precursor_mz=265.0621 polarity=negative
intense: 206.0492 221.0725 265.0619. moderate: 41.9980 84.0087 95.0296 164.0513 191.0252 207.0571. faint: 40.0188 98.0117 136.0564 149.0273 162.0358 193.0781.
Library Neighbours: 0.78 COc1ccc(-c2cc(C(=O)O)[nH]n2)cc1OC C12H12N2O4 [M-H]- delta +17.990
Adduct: [M-H]-
Formula: C12H11FN2O4
Fragments: 221.0725 C11H10FN2O2-, 207.0571 C10H8FN2O2-, 206.0492 C10H7FN2O2-, 164.0513 C9H7FNO-, 98.0117 C3H2N2O2-, 95.0296 C6H4F-, 84.0087 C3H2NO2-, 41.9980 CNO-
Neutral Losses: CO2 (carbon dioxide) to 221.0725
Groups: carboxylic acid; imide; urea; benzene ring; aryl fluoride
Smiles: CC1(c2ccc(F)cc2)NC(=O)N(CC(=O)O)C1=O
Instrument: Orbitrap ID-X
Collision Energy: stepped or merged NCE 20/30/60
